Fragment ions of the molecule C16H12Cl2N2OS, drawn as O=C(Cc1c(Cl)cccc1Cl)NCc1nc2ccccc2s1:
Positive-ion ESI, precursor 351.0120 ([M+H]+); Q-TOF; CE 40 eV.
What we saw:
**high, > 30 %** 148.0222 / 158.9771
**mid, 5–30 %** 165.0492
CCS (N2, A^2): 175.3
